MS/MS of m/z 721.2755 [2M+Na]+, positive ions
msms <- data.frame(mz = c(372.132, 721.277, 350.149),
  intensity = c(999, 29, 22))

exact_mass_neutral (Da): 349.1426. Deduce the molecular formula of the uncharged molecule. C20H19N3O3. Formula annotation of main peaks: 372.132 C20H19N3NaO3+. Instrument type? Bruker timsTOF Pro 2. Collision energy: stepped 20/40/60 eV. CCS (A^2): 277.1.
